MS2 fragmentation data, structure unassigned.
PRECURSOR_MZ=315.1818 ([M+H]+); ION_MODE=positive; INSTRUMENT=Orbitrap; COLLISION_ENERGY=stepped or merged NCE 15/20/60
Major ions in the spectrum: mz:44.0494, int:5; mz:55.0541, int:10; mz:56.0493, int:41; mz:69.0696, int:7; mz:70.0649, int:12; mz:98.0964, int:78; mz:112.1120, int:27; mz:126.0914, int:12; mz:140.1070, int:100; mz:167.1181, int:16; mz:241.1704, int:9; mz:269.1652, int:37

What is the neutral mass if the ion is [M+H]+? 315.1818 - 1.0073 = 314.1745 Da.
Mass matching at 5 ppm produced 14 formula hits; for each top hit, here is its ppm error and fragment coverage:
C8H24FN8O2P +0.4 ppm, 100%
C17H22N4O2 +0.8 ppm, 100%
C14H23FN4O3 -2.8 ppm, 87%
Fragment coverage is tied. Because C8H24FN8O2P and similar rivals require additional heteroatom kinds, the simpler C17H22N4O2 is chosen (+0.8 ppm; RDBE 9).
Which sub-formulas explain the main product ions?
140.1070 C8H14NO+, loss of C9H9N3O
126.0914 C7H12NO+, loss of C10H11N3O
112.1120 C7H14N+, loss of C10H9N3O2
98.0964 C6H12N+, loss of C11H11N3O2
70.0649 C4H8N+, loss of C13H15N3O2
56.0493 C3H6N+, loss of C14H17N3O2
55.0541 C4H7+, loss of C13H16N4O2
Rough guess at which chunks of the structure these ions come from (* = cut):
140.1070 *CC(=O)N1CCC(C)CC1
126.0914 *C(=O)N1CCC(C)CC1
98.0964 *N1CCC(C)CC1
Assigned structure CC1CCN(C(=O)Cn2cc(C(O)c3ccccc3)nn2)CC1; molecular formula C17H22N4O2.
